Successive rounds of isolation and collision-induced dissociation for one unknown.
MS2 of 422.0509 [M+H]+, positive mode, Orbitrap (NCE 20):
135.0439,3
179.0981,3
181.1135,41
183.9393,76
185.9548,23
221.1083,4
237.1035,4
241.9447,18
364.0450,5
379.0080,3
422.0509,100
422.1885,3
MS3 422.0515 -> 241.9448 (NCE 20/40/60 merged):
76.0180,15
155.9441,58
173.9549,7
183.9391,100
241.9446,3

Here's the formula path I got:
C18H18BrFN3O3+ -(C10H13FN2)-> C8H5BrNO3+
1. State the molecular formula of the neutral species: C18H17BrFN3O3
2. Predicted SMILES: O=C(OCC(=O)N1CCN(c2ccc(F)cc2)CC1)c1cncc(Br)c1
3. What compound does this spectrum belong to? 2-[4-(4-fluorophenyl)piperazin-1-yl]-2-oxoethyl 5-bromopyridine-3-carboxylate
